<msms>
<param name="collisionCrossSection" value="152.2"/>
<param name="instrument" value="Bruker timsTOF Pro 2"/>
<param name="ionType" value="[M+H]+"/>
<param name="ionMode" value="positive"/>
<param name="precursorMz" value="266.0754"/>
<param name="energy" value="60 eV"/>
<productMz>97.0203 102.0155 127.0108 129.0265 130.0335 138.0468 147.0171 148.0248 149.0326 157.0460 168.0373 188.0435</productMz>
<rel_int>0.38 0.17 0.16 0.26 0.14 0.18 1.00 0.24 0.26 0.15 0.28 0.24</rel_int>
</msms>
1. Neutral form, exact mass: 265.0674
2. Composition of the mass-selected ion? C9H11F3N3O3+
3. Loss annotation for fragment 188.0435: C2H6O3
4. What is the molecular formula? C9H10F3N3O3
5. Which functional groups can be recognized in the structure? ester, alcohol, methoxy, aniline nitrogen, pyrimidine, trifluoromethyl
6. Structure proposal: COC(=O)C(CO)Nc1nccc(C(F)(F)F)n1
7. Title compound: methyl 3-hydroxy-2-{[4-(trifluoromethyl)pyrimidin-2-yl]amino}propanoate
